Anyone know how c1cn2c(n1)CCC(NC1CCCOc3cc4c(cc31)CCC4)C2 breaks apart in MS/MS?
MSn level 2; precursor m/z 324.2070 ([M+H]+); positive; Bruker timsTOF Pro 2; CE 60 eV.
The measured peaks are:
[131.086,100] C10H11+, [159.081,44] C11H11O+, [187.112,25] C13H15O+, [91.055,25] C7H7+, [117.070,23] C9H9+, [172.088,16] C10H10N3+, [147.082,15] C10H11O+, [145.065,14] C10H9O+, [129.070,13] C10H9+, [116.062,12] C9H8+, [141.070,12] C11H9+, [115.055,11] C9H7+, [159.118,11] C12H15+, [158.073,11] C9H8N3+, [144.057,9], [95.061,8] C5H7N2+
CCS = 180.0
